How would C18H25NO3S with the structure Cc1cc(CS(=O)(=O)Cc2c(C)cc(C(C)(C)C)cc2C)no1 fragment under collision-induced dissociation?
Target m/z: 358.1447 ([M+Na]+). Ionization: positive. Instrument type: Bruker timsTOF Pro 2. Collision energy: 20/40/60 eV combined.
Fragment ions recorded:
175.149(100) = C13H19+
145.102(41) = C11H13+
358.145(25) = C18H25NNaO3S+
160.126(23) = C12H16+
133.102(15)
119.086(12) = C9H11+
294.184(8)
135.117(5)
147.118(5) = C11H15+
105.070(3) = C8H9+
91.054(3) = C7H7+
131.086(3)
93.031(3)
224.142(3)
121.102(2) = C9H13+
184.002(2)
Collision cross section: 209.4
